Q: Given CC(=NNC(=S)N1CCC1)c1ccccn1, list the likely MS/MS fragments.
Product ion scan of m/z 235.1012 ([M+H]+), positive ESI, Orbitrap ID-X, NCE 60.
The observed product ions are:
54.0337	7	C3H4N+
55.0415	8	C3H5N+
58.0650	8	C3H8N+
68.0255	2
71.9900	20	C2H2NS+
79.0414	100	C5H5N+
82.0285	3
95.0364	28
96.0442	6
100.0214	6	C4H6NS+
105.0445	2	C6H5N2+
120.0681	5	C7H8N2+
121.0759	2	C7H9N2+
136.0215	3
190.0435	2	C9H8N3S+
